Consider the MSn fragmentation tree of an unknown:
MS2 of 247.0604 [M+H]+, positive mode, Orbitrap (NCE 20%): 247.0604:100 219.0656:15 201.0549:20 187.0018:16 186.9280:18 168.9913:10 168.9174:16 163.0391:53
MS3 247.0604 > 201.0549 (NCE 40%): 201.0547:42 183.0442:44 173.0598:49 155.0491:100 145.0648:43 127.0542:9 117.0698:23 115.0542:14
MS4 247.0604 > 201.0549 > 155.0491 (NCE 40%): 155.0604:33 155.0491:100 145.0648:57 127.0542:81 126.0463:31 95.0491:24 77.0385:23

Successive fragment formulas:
C13H11O5+ -(CH2O2)-> C12H9O3+ -(CH2O2)-> C11H7O+
Top-ranked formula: C13H10O5
Write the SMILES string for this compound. O=c1cc(O)cc(C=Cc2ccc(O)c(O)c2)o1
Chemical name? hispidin
